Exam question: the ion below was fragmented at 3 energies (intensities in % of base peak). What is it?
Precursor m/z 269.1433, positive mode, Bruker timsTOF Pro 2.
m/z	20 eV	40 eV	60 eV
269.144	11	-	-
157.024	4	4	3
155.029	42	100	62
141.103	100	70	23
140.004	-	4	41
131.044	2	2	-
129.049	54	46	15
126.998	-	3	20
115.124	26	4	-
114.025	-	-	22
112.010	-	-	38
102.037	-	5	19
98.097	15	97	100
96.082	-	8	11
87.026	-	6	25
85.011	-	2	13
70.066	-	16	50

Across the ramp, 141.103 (C7H13N2O+) is the base peak at the low end and 98.097 (C6H12N+) at the high end.
{"adduct": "[M+H]+", "fragments": "155.029 C6H7N2OS+; 141.103 C7H13N2O+; 140.004 C5H4N2OS+; 129.049 C5H9N2S+; 126.998 C4H3N2OS+; 115.124 C6H15N2+; 114.025 C4H6N2S+; 112.010 C4H4N2S+", "formula": "C12H20N4OS", "name": "3-(5-ethyl-1,3-thiazol-2-yl)-1-(1-methylpiperidin-4-yl)urea", "smiles": "CCc1cnc(NC(=O)NC2CCN(C)CC2)s1"}
